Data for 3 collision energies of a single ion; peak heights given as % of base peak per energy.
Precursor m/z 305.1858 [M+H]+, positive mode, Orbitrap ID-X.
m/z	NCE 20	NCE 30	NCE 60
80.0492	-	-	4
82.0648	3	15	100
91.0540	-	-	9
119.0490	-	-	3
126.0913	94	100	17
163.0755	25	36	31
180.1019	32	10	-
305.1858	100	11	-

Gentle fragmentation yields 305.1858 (C17H25N2O3+) as the main ion, while stronger fragmentation makes 82.0648 (C5H8N+) the main ion.
{"fragments": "180.1019 C10H14NO2+, 163.0755 C10H11O2+, 126.0913 C7H12NO+, 82.0648 C5H8N+", "formula": "C17H24N2O3", "smiles": "O=C(CCC1CCNC1)NCCc1ccc2c(c1)OCCO2"}
